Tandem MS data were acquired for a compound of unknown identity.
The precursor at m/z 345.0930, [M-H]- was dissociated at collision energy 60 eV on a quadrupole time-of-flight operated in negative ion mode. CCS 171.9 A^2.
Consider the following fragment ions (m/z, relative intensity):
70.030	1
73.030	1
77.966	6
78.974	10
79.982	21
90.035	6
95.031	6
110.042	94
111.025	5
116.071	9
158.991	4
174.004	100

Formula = C14H19FN2O5S
Groups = carboxylic acid; amide; sulfonamide; benzene ring; aryl fluoride
Smiles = CC(NC(=O)CCNS(=O)(=O)c1ccc(F)cc1)C(C)C(=O)O
